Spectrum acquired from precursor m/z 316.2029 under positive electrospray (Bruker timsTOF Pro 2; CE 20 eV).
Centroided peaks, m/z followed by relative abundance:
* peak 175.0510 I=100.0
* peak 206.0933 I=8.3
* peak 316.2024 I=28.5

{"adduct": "[M+H]+", "formula": "C18H25N3O2", "smiles": "c1cocc1-c1nn(C)cc1C(=O)N(C)C1CCC(C)(C)CC1"}
